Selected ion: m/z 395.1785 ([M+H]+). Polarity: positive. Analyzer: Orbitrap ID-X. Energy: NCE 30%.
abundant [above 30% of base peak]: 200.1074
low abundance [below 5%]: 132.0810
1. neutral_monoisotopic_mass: 394.1715
2. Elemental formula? C23H26N2O2S
3. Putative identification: iCRT3
4. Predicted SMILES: CCc1ccc(-c2nc(CSCC(=O)NCCc3ccccc3)c(C)o2)cc1
